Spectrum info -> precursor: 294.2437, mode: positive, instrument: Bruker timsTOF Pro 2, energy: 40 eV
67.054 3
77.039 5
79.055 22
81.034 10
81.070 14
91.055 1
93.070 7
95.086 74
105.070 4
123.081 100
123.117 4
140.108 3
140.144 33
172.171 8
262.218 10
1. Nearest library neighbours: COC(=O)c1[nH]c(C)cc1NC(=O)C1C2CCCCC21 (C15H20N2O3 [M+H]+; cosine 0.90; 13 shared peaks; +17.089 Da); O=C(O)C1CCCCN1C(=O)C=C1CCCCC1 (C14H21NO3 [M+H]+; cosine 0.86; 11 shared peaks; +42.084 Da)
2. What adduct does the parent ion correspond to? [M+H]+
3. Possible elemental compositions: C18H31NO2 (+3.2 ppm), C13H32ClN5 (+6.1 ppm), C11H28FN7O (+8.5 ppm); 6 CHNOPSFCl formulas within 10 ppm
4. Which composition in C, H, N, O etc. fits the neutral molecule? C18H31NO2
5. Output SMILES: C12CCCCC1C2C(=O)NCC1(CCOC)CCCCC1
